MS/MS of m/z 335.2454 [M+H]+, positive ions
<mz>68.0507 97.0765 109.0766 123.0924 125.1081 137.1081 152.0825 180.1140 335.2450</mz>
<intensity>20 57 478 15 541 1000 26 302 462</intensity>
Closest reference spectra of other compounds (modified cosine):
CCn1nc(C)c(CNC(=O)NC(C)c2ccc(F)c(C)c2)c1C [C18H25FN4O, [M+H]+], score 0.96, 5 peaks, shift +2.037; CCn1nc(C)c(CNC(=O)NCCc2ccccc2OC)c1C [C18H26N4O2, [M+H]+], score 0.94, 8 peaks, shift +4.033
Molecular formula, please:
C18H30N4O2
Assign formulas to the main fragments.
137.1081 C8H13N2+, 125.1081 C7H13N2+, 109.0766 C6H9N2+
What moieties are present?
urea; pyrazole
Proposed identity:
3-{3-ethoxyspiro[3.3]heptan-1-yl}-1-[(1-ethyl-3,5-dimethyl-1H-pyrazol-4-yl)methyl]urea
Compound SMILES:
C1C(NC(=O)NCc2c(C)nn(CC)c2C)C2(CCC2)C1OCC
Instrument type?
Bruker timsTOF Pro 2
CE:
stepped 20/40/60 eV
CCS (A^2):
190.3
